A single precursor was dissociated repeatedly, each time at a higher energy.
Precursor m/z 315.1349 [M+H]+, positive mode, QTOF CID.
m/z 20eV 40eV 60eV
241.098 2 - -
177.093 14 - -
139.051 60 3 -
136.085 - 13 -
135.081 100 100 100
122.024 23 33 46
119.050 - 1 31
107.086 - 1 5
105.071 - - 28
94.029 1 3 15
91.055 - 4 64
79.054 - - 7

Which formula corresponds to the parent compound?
C17H18N2O4
What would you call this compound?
methyl 3-[(2-hydroxypyridin-3-yl)formamido]-3-(4-methylphenyl)propanoate
Tentative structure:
COC(=O)CC(NC(=O)c1cccnc1O)c1ccc(C)cc1
